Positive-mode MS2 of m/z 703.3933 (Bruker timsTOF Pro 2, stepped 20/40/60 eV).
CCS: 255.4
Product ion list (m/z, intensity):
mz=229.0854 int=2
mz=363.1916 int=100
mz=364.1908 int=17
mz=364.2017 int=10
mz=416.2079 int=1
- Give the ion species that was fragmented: [2M+Na]+
- Write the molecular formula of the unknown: C18H24N6O
- Identify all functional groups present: amide; piperidine; pyrazole
- Annotated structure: Cc1cc(C)n(-c2ccc(N3CCCC(C(=O)NC4CC4)C3)nn2)n1
